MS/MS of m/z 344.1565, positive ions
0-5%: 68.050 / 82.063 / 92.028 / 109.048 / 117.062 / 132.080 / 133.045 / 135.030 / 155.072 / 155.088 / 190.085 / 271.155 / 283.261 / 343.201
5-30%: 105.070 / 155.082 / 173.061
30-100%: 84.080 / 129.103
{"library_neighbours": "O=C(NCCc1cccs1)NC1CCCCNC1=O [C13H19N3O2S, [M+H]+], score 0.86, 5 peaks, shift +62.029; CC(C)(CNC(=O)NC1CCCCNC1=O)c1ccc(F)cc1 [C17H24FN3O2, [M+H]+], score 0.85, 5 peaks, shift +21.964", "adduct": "[M+H]+", "neutral_mass": "343.1508", "candidate_formulas": "C14H19F6N3 (+2.6 ppm), C16H20F3N3O2 (-4.5 ppm), C11H26N3O7P (-4.7 ppm), C12H30N3O2PS2 (-7.2 ppm), C13H22ClN7O2 (-9.1 ppm); 51 CHNOPSFCl formulas within 10 ppm", "formula": "C16H20F3N3O2", "fragments": "155.082 C7H11N2O2+; 132.080 C9H10N+; 129.103 C6H13N2O+; 105.070 C8H9+; 84.080 C5H10N+", "smiles": "O=C(NCC(c1ccccc1)C(F)(F)F)NC1CCCCNC1=O", "instrument": "Bruker timsTOF Pro 2", "collision_energy": "20/40/60 eV combined", "ccs": "254.2"}
